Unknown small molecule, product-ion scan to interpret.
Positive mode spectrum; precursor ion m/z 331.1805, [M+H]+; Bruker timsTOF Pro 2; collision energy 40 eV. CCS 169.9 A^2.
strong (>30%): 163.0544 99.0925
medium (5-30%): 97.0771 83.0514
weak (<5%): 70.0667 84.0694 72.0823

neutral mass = 330.1726
precursor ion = C14H27N4O3S+
fragments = 99.0925 C5H11N2+, 97.0771 C5H9N2+
formula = C14H26N4O3S
rdbe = 4
groups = amide, tertiary amine, sulfonamide, piperazine
smiles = CC1CC1C(=O)N1CCN(S(=O)(=O)N2CCN(C)CC2)CC1
